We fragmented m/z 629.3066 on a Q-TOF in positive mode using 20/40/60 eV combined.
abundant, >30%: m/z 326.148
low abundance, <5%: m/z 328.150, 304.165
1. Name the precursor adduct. [2M+Na]+
2. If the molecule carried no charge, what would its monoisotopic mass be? 303.1583
3. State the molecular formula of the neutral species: C16H21N3O3
